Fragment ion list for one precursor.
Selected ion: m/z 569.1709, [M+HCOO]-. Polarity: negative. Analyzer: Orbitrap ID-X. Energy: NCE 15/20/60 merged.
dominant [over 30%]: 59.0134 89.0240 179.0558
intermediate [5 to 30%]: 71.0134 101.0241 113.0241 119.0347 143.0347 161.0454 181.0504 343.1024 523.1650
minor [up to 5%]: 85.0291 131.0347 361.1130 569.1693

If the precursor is [M+HCOO]-, then M = 569.1709 - 44.9982 = 524.1727 Da.
At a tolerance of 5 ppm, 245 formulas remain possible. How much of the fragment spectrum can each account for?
C22H33FO11S -0.1 ppm, 100%
C18H24N10O9 -0.1 ppm, 100%
C21H32O15 -2.7 ppm, 100%
Tie-break: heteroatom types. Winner C21H32O15 (-2.7 ppm, RDBE 6); runner-up C18H24N10O9 needs more element kinds.
Can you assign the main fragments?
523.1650 C21H31O15-, loss of formic acid from the adduct (CH2O2)
181.0504 C9H9O4-, loss of C13H24O13
179.0558 C6H11O6-, loss of C16H22O11
161.0454 C6H9O5-, loss of C16H24O12
119.0347 C4H7O4-, loss of C18H26O13
101.0241 C4H5O3-, loss of C18H28O14
89.0240 C3H5O3-, loss of C19H28O14
71.0134 C3H3O2-, loss of C19H30O15
59.0134 C2H3O2-, loss of C20H30O15; acetate or sugar cross-ring ion
Classify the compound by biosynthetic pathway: Terpenoids > Monoterpenoids
Taxonomic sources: Rehmannia glutinosa, Volkameria inermis, Plantago subulata, among others
The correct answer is Melittoside, C21H32O15, SMILES OCC1=CC(O)C2(OC3OC(CO)C(O)C(O)C3O)C=COC(OC3OC(CO)C(O)C(O)C3O)C12.
